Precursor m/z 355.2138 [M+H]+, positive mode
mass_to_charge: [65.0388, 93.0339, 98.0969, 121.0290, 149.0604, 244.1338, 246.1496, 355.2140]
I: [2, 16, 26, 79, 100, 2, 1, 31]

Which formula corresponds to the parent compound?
C20H26N4O2
Molecular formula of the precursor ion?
C20H27N4O2+
For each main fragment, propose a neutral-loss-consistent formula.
149.0604 C9H9O2+; 121.0290 C7H5O2+; 98.0969 C6H12N+; 93.0339 C6H5O+
Top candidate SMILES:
CCOc1ccc(C(=O)N(Cc2cncnc2)C2CCCNCC2)cc1
Which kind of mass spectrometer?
Bruker timsTOF Pro 2
Which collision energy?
20/40/60 eV combined
Collision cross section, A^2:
193.3
